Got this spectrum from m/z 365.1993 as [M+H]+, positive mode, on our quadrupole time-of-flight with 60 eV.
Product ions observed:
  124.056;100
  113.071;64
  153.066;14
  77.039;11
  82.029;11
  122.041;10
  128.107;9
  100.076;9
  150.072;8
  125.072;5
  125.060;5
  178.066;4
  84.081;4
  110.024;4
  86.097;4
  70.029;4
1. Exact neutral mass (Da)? 364.1911
2. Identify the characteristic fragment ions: 77.039 = phenyl
3. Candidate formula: C18H25FN4O3
4. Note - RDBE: 8
5. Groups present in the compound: lactam, tertiary amine, urea, benzene ring, aryl fluoride
6. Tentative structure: O=C(NCCN1CCCOCC1)NC1CCN(c2ccccc2F)C1=O
